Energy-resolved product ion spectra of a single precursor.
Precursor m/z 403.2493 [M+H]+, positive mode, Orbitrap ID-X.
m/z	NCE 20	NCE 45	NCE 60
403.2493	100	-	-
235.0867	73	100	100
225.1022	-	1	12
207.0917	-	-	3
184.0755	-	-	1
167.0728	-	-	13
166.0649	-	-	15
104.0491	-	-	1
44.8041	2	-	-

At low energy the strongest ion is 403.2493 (C25H31N4O+), but at high energy 235.0867 (C15H11N2O+) outgrows it.
- Major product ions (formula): 235.0867 C15H11N2O+, 225.1022 C14H13N2O+
- Empirical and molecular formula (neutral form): C25H30N4O
- What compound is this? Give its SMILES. Cc1nc2cc(C(=O)N3CCCC(C4CCCNC4)C3)ccc2n1-c1ccccc1
